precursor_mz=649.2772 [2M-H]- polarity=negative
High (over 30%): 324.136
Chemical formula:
C18H19N3O3
Composition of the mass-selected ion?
C36H37N6O6-
Write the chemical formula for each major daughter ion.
324.136 C18H18N3O3-
Molecular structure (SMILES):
COc1ccc(CCNc2nc3ccccc3c(=O)[nH]2)cc1OC
MS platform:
Bruker timsTOF Pro 2
Which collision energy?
20 eV
CCS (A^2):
256.9
